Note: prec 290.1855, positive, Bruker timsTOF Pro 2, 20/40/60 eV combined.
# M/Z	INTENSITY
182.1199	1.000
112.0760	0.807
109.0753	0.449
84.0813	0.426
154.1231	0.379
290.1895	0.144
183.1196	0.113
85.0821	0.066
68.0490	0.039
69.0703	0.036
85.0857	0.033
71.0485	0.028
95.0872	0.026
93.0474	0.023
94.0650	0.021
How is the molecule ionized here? [M+H]+. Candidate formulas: C9H20FN9O (+2.6 ppm), C16H23N3O2 (-2.8 ppm), C13H24FN3O3 (-6.7 ppm); 10 CHNOPSFCl formulas within 10 ppm. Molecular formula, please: C16H23N3O2. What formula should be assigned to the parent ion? C16H24N3O2+. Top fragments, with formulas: 182.1199 C10H16NO2+, 112.0760 C6H10NO+, 109.0753 C6H9N2+. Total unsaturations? 7. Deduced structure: c1ccnc(N(C)C(=O)C2CCCN(C(=O)C(C)C)C2)c1.
